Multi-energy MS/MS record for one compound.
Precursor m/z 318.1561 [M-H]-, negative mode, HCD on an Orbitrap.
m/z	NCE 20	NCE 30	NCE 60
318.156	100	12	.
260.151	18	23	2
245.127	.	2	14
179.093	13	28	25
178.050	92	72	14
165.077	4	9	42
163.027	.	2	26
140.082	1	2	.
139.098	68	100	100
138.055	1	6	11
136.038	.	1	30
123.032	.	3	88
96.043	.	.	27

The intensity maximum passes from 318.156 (C15H20N5O3-) at low energy to 139.098 (C6H11N4-) at high energy.
What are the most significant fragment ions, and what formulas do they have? 260.151 C13H18N5O-, 179.093 C8H11N4O-, 178.050 C9H8NO3-, 165.077 C7H9N4O-, 139.098 C6H11N4-, 138.055 C7H8NO2-, 136.038 C5H4N4O-, 96.043 C3H4N4-. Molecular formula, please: C15H21N5O3. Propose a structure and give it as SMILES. c1c(OC)c(=O)cc(C)n1CC(=O)Nc1n[nH]c(CC(C)C)n1.
